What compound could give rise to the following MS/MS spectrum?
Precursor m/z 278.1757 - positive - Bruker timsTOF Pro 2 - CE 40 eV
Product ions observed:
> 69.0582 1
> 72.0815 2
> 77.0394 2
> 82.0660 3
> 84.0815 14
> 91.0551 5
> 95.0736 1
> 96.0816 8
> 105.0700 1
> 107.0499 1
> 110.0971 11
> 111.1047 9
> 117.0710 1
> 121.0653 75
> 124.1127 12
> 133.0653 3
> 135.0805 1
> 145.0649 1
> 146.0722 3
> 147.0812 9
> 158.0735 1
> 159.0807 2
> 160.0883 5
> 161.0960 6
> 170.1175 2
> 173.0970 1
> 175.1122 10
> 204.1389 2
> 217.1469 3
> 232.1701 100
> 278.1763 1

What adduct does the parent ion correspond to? [M+H]+
What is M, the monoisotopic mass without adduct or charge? 277.1678
Neutral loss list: CH2O2 (formic acid (or H2O + CO)) to 232.1701
Suggest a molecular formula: C16H23NO3
Functional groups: carboxylic acid, methoxy, tertiary amine, benzene ring, piperidine
SMILES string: COc1ccc(CC2CCN(C(C)C(=O)O)CC2)cc1
